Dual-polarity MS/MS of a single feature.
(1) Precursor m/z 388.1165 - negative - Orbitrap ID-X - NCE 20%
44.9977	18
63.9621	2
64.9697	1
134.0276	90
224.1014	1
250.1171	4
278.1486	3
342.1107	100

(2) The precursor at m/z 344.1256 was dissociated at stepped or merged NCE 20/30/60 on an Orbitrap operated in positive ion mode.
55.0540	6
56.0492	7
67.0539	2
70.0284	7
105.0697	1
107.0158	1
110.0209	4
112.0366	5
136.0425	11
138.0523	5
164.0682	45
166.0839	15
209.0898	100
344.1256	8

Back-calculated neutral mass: 343.1183 from 388.1165 as [M+HCOO]-; 343.1183 from 344.1256 as [M+H]+.
Formula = C12H20F3N3O3S
Fragments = from the [M+H]+ precursor, 209.0898 C8H12F3N2O+, 166.0839 C7H11F3N+, 164.0682 C7H9F3N+, 136.0425 C4H10NO2S+, 56.0492 C3H6N+
Smiles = O=C(NCC1CCN(CC(F)(F)F)C1)N1CCS(=O)(=O)CC1
